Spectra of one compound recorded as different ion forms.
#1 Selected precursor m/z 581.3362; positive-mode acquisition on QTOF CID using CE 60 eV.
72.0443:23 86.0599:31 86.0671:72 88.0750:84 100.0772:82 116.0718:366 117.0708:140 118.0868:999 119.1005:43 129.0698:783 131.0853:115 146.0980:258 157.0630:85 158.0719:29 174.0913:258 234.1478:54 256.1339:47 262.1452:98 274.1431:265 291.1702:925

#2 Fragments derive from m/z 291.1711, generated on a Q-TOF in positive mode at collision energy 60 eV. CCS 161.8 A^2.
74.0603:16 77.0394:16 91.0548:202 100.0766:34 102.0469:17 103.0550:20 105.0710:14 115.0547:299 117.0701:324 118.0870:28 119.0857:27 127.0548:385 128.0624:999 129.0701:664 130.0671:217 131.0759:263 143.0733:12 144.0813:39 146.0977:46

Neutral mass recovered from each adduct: 290.1645 from 581.3362 as [2M+H]+; 290.1638 from 291.1711 as [M+H]+.
1. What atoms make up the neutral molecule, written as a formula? C16H22N2O3
2. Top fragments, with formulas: from the [2M+H]+ precursor, 291.1702 C16H23N2O3+; 174.0913 C11H12NO+; 129.0698 C10H9+; 118.0868 C5H12NO2+; 116.0718 C5H10NO2+
3. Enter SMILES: O=C(Cc1cccc2c1CCNC2)N1CCOC(CO)C1
4. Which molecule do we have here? 1-[2-(hydroxymethyl)morpholin-4-yl]-2-(1,2,3,4-tetrahydroisoquinolin-5-yl)ethan-1-one
